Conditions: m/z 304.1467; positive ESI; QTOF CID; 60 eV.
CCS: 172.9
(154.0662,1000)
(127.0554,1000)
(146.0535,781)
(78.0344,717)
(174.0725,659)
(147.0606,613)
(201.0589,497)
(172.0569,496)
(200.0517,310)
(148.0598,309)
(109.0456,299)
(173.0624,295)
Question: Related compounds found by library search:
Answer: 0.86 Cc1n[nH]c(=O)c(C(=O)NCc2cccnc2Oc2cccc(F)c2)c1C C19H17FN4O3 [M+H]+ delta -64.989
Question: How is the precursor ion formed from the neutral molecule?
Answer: [M+H]+
Question: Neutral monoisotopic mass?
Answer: 303.1383
Question: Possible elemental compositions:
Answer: C11H21F4N3S (+0.6 ppm), C16H18FN3O2 (+3.7 ppm), C11H24F2NO4P (-5.5 ppm), C21H18FN (-9.6 ppm); 29 CHNOPSFCl formulas within 10 ppm
Question: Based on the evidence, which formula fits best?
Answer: C16H18FN3O2
Question: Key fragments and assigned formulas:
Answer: 201.0589 C12H8FNO+; 200.0517 C12H7FNO+; 174.0725 C11H9FN+; 172.0569 C11H7FN+; 78.0344 C5H4N+
Question: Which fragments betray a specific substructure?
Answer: 109.0456 = fluorobenzyl
Question: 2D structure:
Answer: CC(C)NC(=O)NCc1cccnc1Oc1cccc(F)c1
